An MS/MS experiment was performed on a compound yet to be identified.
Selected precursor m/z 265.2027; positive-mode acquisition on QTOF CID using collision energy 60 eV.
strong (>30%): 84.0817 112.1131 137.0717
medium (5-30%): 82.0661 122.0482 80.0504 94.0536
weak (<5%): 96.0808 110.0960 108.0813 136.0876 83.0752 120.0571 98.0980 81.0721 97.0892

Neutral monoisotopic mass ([M+H]+): 265.2027 - 1.0073 = 264.1954 Da
Within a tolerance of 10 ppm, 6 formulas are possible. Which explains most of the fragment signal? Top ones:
C14H24N4O +1.6 ppm, 97%
C11H25FN4O2 -2.8 ppm, 65%
C12H29N2O2P -4.7 ppm, 64%
C13H28O5 +6.6 ppm, 0%
C7H21FN10 +7.4 ppm, 70%
With C14H24N4O, the peak at m/z 137.0717 becomes C7H9N2O+; with C7H21FN10 it stays unassigned.
C14H24N4O was retained as the molecular formula: +1.6 ppm, RDBE 5, best fragment agreement.
Which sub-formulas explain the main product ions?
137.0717 C7H9N2O+, loss of C7H16N2
122.0482 C6H6N2O+, loss of C8H19N2
112.1131 C7H14N+, loss of C7H11N3O
94.0536 C5H6N2+, loss of C9H19N2O
84.0817 C5H10N+, loss of C9H15N3O; tetrahydropyridinium (piperidine type)
82.0661 C5H8N+, loss of C9H17N3O
80.0504 C5H6N+, loss of C9H19N3O
Candidate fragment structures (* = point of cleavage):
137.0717 *C(=O)c1cc(C(C)C)[nH]n1
112.1131 *C1CCCN(CC)C1
82.0661 *C1CCCN(*)C1
80.0504 *C1CCCN(*)C1
Identified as CCN1CCCC(NC(=O)c2cc(C(C)C)[nH]n2)C1 (molecular formula C14H24N4O).
